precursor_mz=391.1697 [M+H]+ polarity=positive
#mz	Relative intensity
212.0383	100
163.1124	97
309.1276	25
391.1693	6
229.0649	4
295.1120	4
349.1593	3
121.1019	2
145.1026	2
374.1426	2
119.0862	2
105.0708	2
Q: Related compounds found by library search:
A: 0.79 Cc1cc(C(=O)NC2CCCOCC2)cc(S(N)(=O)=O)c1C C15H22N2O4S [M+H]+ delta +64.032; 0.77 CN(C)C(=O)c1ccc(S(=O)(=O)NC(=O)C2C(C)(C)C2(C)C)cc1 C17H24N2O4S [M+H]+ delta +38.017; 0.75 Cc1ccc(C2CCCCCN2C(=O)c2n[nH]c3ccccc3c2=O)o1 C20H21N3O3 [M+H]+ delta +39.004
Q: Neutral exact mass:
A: 390.1613
Q: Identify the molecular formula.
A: C20H26N2O4S
Q: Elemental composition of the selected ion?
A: C20H27N2O4S+
Q: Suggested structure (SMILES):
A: Cc1ccc(C2CCCCCN2C(=O)c2cc(S(N)(=O)=O)cc(C)c2C)o1
Q: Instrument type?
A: Bruker timsTOF Pro 2
Q: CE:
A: 20 eV
Q: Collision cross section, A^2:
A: 192.6
